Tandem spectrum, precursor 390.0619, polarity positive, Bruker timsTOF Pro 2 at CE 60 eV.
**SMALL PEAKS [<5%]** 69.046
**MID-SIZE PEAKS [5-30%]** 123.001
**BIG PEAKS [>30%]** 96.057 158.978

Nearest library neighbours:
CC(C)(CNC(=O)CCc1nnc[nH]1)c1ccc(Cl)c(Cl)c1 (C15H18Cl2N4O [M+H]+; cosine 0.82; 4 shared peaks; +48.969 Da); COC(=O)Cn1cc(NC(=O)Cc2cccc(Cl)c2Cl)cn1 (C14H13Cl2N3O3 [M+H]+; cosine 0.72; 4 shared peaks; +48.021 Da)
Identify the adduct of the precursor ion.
[M+H]+
Candidate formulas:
C13H17FN5O2PS2 (+0.2 ppm), C19H11ClF3N3O (+0.9 ppm), C16H13Cl2N7O (-3.2 ppm), C10H13ClN9O4P (+7.6 ppm); 186 CHNOPSFCl formulas within 10 ppm
Identify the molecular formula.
C16H13Cl2N7O
Major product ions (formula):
158.978 C7H5Cl2+, 123.001 C7H4Cl+, 96.057 C4H6N3+
Resolved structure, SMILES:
Cn1ncnc1Cn1cnc2c(cnn2Cc2ccc(Cl)cc2Cl)c1=O
